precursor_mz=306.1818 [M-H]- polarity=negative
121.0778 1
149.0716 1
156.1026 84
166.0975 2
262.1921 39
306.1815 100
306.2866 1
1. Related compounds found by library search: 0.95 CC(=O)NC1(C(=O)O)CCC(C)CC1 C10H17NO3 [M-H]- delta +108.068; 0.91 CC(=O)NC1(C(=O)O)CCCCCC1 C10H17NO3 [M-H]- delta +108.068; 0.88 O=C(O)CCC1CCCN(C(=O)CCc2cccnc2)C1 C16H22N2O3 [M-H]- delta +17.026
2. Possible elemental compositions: C16H25N3O3 (-1.7 ppm), C15H30ClNO3 (-7.6 ppm), C12H29N5S2 (+8.6 ppm); 14 CHNOPSFCl formulas within 10 ppm
3. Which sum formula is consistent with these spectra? C16H25N3O3
4. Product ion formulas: 262.1921 C15H24N3O-, 156.1026 C8H14NO2-
5. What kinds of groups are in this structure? carboxylic acid; amide; pyrazole
6. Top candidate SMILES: Cc1nn(C)cc1CCC(=O)NC1(C(=O)O)CCC(C)CC1
7. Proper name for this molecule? 1-[3-(1,3-dimethyl-1H-pyrazol-4-yl)propanamido]-4-methylcyclohexane-1-carboxylic acid
8. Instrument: Bruker timsTOF Pro 2
9. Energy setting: 20/40/60 eV combined
10. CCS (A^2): 177.5
